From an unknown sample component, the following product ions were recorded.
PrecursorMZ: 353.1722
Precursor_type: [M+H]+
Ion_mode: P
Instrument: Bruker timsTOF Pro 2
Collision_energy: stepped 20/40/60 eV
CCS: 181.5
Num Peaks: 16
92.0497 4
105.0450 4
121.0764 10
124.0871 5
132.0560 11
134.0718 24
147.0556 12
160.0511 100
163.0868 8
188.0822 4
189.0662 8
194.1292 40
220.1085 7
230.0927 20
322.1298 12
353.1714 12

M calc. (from [M+H]+): 353.1722 - 1.0073 = 352.1649 Da
10 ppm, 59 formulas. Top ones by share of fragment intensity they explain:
C18H20N6O2 +0.4 ppm, 100%
C15H21FN6O3 -2.8 ppm, 100%
C13H21ClN10 +2.9 ppm, 100%
C16H25N4O3P -4.3 ppm, 96%
C17H25ClN4O2 -4.8 ppm, 88%
Coverage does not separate C18H20N6O2 from C13H21ClN10; the formula is C18H20N6O2 (+0.4 ppm, RDBE 12).
With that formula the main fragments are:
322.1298 C17H16N5O2+, loss of methylamine (CH5N)
230.0927 C12H12N3O2+, loss of C6H9N3
194.1292 C10H16N3O+, loss of C8H5N3O
160.0511 C8H6N3O+, loss of C10H15N3O
147.0556 C8H7N2O+, loss of C10H14N4O
134.0718 C7H8N3+, loss of C11H13N3O2
132.0560 C7H6N3+, loss of C11H15N3O2
Substructure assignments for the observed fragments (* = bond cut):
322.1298 *C(=O)CCC(C(=O)Nc1nc2ccccc2[nH]1)C(*)c1ccnn1C
230.0927 *C(=O)CCC(*)C(=O)Nc1nc2ccccc2[nH]1
194.1292 *C1CCC(=O)N(C)C1c1ccnn1C
160.0511 *C(=O)Nc1nc2ccccc2[nH]1
Output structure CN1C(=O)CCC(C(=O)Nc2nc3ccccc3[nH]2)C1c1ccnn1C, formula C18H20N6O2.
